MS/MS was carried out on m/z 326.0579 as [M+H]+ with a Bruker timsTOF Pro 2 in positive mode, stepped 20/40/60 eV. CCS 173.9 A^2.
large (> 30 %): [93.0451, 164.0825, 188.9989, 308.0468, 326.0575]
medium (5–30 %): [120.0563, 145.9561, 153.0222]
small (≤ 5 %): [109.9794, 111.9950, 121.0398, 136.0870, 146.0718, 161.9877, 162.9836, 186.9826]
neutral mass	325.0497
formula	C13H13Cl2N5O
precursor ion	C13H14Cl2N5O+
fragments	308.0468 C13H12Cl2N5+; 188.9989 C7H7Cl2N2+; 164.0825 C8H10N3O+; 120.0563 C6H6N3+; 93.0451 C5H5N2+
neutral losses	H2O (water) to 308.0468
smiles	Cc1nccc(C(=O)NCCNc2ncc(Cl)cc2Cl)n1
name	N-{2-[(3,5-dichloropyridin-2-yl)amino]ethyl}-2-methylpyrimidine-4-carboxamide
